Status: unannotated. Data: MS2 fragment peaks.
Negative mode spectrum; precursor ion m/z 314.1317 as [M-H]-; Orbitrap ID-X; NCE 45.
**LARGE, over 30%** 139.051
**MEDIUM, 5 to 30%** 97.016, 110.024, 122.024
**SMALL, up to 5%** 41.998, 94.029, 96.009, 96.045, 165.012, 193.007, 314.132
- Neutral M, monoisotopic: 315.1394
- What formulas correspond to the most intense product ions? 139.051 C6H7N2O2-; 122.024 C6H4NO2-; 110.024 C5H4NO2-; 97.016 C4H3NO2-
- Proposed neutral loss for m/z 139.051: C8H11F2NO
- Molecular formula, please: C14H19F2N3O3
- Total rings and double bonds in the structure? 6
- SMILES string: O=C1NC(=O)C2CN(C(=O)NCC3CCCCC3(F)F)CC12
